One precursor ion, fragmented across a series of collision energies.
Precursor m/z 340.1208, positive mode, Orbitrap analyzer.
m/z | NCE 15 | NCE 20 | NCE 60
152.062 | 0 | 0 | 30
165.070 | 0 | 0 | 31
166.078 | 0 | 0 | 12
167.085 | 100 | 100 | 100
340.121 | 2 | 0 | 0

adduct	[M+H]+
fragments	167.085 C13H11+; 166.078 C13H10+; 165.070 C13H9+
formula	C19H18ClN3O
smiles	c1cccc(C(NC(=O)c2nn(C)c(C)c2Cl)c2ccccc2)c1
